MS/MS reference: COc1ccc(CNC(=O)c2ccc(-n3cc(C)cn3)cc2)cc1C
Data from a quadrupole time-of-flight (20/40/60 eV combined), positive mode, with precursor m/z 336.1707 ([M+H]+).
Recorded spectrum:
strong (>30%): 135.0818
medium (5-30%): 185.0719 91.0548
weak (<5%): 120.0577 119.0499
